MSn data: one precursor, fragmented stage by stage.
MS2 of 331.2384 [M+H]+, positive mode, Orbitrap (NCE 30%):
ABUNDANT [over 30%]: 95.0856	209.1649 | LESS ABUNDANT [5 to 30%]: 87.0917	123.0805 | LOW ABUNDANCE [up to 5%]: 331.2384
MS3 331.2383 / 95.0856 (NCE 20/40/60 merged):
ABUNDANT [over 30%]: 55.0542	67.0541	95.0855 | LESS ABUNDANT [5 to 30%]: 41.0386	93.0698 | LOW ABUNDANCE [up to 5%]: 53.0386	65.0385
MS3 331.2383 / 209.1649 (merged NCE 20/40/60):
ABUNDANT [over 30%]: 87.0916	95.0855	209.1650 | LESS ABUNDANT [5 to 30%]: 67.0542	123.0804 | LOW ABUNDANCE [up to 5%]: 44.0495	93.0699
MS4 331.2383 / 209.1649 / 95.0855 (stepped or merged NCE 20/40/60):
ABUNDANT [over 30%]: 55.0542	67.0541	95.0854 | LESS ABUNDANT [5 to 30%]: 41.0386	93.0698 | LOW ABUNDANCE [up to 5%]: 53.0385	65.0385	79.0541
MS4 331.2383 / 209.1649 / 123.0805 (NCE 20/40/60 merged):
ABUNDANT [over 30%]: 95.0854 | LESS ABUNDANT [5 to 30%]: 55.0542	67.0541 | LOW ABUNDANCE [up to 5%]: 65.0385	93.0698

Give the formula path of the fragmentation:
C20H31N2O2+, minus C13H20N2O2 gives C7H11+
C20H31N2O2+, minus C8H10O gives C12H21N2O+, minus C5H10N2O gives C7H11+
C20H31N2O2+, minus C8H10O gives C12H21N2O+, minus C4H10N2 gives C8H11O+
1. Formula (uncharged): C20H30N2O2
2. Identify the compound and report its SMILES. O=C(C1CC2CCC1C2)N1CCN(C(=O)C2CC3CCC2C3)CC1
